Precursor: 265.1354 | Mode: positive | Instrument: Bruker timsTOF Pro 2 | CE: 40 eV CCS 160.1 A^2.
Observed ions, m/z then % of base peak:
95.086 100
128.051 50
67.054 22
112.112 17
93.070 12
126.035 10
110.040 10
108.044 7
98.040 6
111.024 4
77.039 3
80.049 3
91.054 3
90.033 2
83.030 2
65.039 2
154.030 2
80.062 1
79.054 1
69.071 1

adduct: [M+H]+
formula: C14H17FN2O2
smiles: OC1(CNc2nc3c(F)cccc3o2)CCCCC1
